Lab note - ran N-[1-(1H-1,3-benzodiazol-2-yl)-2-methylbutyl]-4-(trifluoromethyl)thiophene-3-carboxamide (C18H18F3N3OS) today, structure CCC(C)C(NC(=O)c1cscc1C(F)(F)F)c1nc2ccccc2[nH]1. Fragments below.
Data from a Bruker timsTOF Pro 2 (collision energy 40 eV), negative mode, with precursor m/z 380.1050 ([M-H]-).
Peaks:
Dominant (>30%): 150.9832 [C5H2F3S-],185.1087 [C12H13N2-]
Intermediate (5-30%): 80.9805 [C4HS-],117.0451 [C7H5N2-],130.9766 [C5HF2S-]
Minor (<5%): 110.9708 [C5FS-],130.0533 [C8H6N2-],144.0565 [C8H6N3-],170.0842,200.1197 [C12H14N3-],228.1143 [C13H14N3O-],280.0285,283.0231 [C14H6FN3OS-],303.0280 [C14H7F2N3OS-]
